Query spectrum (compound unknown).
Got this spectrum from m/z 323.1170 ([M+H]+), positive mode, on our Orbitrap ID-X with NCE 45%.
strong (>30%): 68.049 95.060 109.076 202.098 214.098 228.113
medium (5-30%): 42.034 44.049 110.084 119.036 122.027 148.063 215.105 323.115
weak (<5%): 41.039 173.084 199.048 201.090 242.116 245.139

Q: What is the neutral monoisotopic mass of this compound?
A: 322.1100
Q: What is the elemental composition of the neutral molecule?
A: C14H18N4O3S
Q: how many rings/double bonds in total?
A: 8
Q: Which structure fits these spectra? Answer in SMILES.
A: CS(=O)(=O)NCCn1nc(C2CC2)n(-c2ccccc2)c1=O
